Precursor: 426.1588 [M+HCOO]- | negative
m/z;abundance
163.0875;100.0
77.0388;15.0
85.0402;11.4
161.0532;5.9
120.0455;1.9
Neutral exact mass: 381.1601. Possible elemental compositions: C20H20FN5O2 (+1.3 ppm), C18H25FN3O3P (-3.0 ppm), C15H20F5N5O (+4.7 ppm), C15H23N7O3S (+6.0 ppm); 81 CHNOPSFCl formulas within 10 ppm. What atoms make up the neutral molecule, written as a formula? C20H20FN5O2. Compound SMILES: O=C(NCCNC(=O)c1ccccc1)NCc1ccc(-n2ccnc2)c(F)c1. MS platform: Bruker timsTOF Pro 2. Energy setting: 60 eV. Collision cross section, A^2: 215.1.
